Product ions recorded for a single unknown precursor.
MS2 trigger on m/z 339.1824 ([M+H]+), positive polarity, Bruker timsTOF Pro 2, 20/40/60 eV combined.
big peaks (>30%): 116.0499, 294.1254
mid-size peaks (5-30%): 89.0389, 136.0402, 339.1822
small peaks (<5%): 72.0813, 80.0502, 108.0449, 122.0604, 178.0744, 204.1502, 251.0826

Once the [M+H]+ adduct is accounted for, M = 339.1824 - 1.0073 = 338.1751 Da.
Considering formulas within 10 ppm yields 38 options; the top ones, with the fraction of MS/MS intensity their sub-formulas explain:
C12H22N10S +0.5 ppm, 100%
C19H22N4O2 +2.5 ppm, 100%
C14H23ClN8 +5.0 ppm, 100%
C12H19FN10O +7.1 ppm, 100%
Spectrum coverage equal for C19H22N4O2 and C12H22N10S. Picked C19H22N4O2, +2.5 ppm, RDBE 11.
Which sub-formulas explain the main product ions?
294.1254 C17H16N3O2+, loss of dimethylamine or ethylamine (C2H7N)
136.0402 C7H6NO2+, loss of C12H17N3
116.0499 C8H6N+, loss of C11H17N3O2
108.0449 C6H6NO+, loss of C13H17N3O
89.0389 C7H5+, loss of C12H18N4O2
Structural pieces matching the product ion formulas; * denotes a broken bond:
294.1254 *CCN(Cc1cccc(C#N)c1)C(=O)c1ccc(C)[nH]c1=O
136.0402 *C(=O)c1ccc(C)[nH]c1=O
116.0499 *Cc1cccc(C#N)c1
108.0449 *c1ccc(C)[nH]c1=O
Annotation: O=C(c1ccc(C)[nH]c1=O)N(CCN(C)C)Cc1cccc(C#N)c1, C19H22N4O2
